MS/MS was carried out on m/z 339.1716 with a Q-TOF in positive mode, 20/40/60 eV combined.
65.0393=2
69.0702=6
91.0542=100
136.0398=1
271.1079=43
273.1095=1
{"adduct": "[M+H]+", "formula": "C20H22N2O3", "precursor_ion": "C20H23N2O3+", "diagnostic_ions": "91.0542 = benzyl/tropylium", "smiles": "c1(C(=O)O)ccc(C(=O)N(Cc2ccccc2)C(C)C2CC2)nc1C", "name": "6-[benzyl(1-cyclopropylethyl)carbamoyl]-2-methylpyridine-3-carboxylic acid"}
